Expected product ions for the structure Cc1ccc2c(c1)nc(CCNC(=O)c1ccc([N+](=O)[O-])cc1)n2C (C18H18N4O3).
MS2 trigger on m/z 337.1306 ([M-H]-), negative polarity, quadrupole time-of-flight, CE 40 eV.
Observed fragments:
92.025:0.05 122.025:0.12(C6H4NO2-) 144.069:1.00 157.078:0.04(C10H9N2-) 159.093:0.82(C10H11N2-) 165.029:0.04(C7H5N2O3-)
